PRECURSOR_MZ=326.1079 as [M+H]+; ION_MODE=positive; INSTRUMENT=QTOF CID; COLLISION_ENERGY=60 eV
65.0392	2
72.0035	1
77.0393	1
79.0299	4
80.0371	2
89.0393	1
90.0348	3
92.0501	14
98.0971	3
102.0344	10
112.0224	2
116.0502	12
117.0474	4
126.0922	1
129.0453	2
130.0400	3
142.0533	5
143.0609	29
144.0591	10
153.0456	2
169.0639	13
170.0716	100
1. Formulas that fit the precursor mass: C16H15N5OS (+2.7 ppm), C21H12FN3 (-2.8 ppm), C8H19F4N5S2 (-3.6 ppm), C18H16ClN3O (+7.5 ppm), C13H25ClNO2PS (-8.0 ppm); 57 CHNOPSFCl formulas within 10 ppm
2. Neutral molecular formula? C16H15N5OS
3. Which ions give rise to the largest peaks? 170.0716 C10H8N3+, 116.0502 C8H6N+, 102.0344 C7H4N+, 92.0501 C6H6N+, 79.0299 C4H3N2+
4. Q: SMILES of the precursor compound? c1cnc(Nc2cccc(C(=O)NCc3nc(C)cs3)c2)nc1
